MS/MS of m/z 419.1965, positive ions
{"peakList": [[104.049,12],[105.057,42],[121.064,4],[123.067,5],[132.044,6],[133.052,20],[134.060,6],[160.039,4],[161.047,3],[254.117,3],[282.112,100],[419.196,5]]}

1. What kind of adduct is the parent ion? [M+H]+
2. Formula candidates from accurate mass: C25H26N2O4 (-0.1 ppm), C17H30N4O6S (+1.5 ppm), C14H28F2N4O8 (+4.1 ppm); 68 CHNOPSFCl formulas within 5 ppm
3. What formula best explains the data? C25H26N2O4
4. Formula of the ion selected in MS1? C25H27N2O4+
5. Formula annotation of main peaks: 282.112 C17H16NO3+, 134.060 C8H8NO+, 133.052 C8H7NO+, 132.044 C8H6NO+, 123.067 C7H9NO+, 121.064 C8H9O+, 105.057 C7H7N+, 104.049 C7H6N+
6. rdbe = 14
7. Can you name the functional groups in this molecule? amide, benzene ring
8. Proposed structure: CCOc1ccccc1NC(=O)c1cccc(NC(=O)COc2c(C)cccc2C)c1
9. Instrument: Orbitrap ID-X
10. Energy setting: NCE 20/30/60 merged
